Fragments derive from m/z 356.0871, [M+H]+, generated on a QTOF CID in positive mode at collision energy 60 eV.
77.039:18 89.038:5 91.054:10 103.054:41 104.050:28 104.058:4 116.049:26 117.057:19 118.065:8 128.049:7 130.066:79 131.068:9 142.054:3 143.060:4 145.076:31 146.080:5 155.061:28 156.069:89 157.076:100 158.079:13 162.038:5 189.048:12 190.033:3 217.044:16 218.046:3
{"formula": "C18H14FN3O2S", "fragments": "155.061 C10H7N2+; 145.076 C9H9N2+; 104.050 C7H6N+", "groups": "amide, thioether, benzene ring, aryl fluoride", "smiles": "O=C(CSc1nccn(-c2ccccc2)c1=O)Nc1ccccc1F"}
